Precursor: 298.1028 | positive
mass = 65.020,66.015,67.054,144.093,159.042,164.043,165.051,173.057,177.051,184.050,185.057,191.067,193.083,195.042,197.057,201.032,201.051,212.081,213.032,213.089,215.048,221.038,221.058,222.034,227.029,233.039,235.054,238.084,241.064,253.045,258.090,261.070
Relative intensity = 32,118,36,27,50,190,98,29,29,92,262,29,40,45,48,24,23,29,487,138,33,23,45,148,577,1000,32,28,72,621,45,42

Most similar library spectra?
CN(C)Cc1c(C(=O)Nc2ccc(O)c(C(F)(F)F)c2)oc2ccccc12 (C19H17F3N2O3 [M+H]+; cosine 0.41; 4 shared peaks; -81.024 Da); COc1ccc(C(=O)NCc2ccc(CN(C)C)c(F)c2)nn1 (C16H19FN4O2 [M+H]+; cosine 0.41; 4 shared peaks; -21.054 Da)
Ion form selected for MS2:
[M+H]+
Which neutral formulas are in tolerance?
C15H20ClNOS (+0.4 ppm), C13H13F6N (+1.0 ppm), C7H15F4N3O5 (+2.5 ppm), C10H15ClF3N5 (-4.3 ppm); 17 CHNOPSFCl formulas within 5 ppm
Formula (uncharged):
C13H13F6N
Q: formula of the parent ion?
C13H14F6N+
Product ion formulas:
253.045 C11H7F6+, 233.039 C11H6F5+, 227.029 C9H5F6+, 222.034 C9H5F5N+, 213.089 C12H12F3+, 213.032 C11H5F4+, 185.057 C10H8F3+, 164.043 C10H6F2+
Present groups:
secondary amine; benzene ring; piperidine; trifluoromethyl
Annotation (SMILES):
FC(F)(F)c1cc(C2CCCCN2)cc(C(F)(F)F)c1
MS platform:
Orbitrap ID-X
Which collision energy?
60% (normalized)
